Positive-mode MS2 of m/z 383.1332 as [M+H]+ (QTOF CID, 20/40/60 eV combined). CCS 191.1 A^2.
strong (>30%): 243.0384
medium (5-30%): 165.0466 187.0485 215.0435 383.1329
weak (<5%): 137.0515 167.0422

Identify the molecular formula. C17H17F3N4O3
Output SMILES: O=C(c1ccc2c(c1)[nH]c(=O)n2CC(F)(F)F)N1CCN2C(=O)CCC2C1
